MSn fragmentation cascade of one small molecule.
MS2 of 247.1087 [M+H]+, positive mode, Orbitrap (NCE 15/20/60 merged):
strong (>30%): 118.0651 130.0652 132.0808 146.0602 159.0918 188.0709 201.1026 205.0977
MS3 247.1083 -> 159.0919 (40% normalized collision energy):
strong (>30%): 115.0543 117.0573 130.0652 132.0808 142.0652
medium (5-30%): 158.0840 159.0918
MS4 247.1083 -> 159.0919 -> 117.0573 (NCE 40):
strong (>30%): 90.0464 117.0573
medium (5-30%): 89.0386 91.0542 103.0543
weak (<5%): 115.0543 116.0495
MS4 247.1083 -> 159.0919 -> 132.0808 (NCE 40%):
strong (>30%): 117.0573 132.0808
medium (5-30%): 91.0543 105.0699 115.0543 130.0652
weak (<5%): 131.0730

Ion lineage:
C13H15N2O3+ -(C3H4O3)-> C10H11N2+ -(C2H4N)-> C8H7N+
C13H15N2O3+ -(C3H4O3)-> C10H11N2+ -(CHN)-> C9H10N+
Question: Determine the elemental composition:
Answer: C13H14N2O3
Question: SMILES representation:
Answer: CC(=O)NC(Cc1c[nH]c2ccccc12)C(=O)O
Question: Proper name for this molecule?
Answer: N-Acetyl-L-tryptophan
